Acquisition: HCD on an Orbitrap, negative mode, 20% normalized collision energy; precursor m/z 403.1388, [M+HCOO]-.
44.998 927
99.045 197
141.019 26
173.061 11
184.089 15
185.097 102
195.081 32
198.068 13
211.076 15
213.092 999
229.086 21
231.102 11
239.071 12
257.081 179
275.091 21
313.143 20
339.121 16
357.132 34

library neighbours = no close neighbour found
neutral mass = 358.1416
candidate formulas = C9H15F5N10 (+1.3 ppm), C20H22O6 (-2.9 ppm), C16H24ClFN4S (+3.3 ppm), C13H22N6O4S (-4.8 ppm); 40 CHNOPSFCl formulas within 5 ppm
formula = C20H22O6
smiles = C=C1C(=O)OC2C3C(C)=CC(=O)C3=C(C)C(OC(=O)C(C)=CC)C(O)C12
name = Deoxypumilin
reported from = Blainvillea acmella
